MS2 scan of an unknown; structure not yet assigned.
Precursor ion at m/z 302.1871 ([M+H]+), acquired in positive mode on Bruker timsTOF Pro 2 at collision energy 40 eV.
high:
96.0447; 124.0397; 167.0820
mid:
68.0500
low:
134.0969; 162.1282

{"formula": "C17H23N3O2", "smiles": "CCN(CCNC(=O)c1oc(C)nc1C)c1ccccc1C"}
